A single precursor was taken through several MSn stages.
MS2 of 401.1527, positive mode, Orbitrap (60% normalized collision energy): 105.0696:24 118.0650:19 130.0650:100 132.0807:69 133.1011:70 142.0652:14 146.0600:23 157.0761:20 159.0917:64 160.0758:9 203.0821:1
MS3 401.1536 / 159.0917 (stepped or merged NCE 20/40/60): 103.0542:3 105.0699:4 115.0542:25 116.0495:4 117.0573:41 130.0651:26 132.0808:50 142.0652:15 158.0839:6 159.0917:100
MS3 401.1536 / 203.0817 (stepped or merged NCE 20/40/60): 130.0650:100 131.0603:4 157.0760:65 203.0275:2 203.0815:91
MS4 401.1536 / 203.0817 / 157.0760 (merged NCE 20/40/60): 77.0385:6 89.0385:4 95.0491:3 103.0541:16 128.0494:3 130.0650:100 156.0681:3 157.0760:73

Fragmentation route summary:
C21H25N2O4S+, minus C11H14O4S gives C10H11N2+
C21H25N2O4S+, minus C10H14O2S gives C11H11N2O2+, minus CH2O2 gives C10H9N2+
1. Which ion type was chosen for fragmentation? [M+H]+
2. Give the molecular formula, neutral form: C21H24N2O4S
3. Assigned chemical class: Benzene and substituted derivatives / Benzenesulfonamides
4. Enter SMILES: Cc1cc(C)c(C)c(S(=O)(=O)NC(Cc2c[nH]c3ccccc23)C(=O)O)c1C
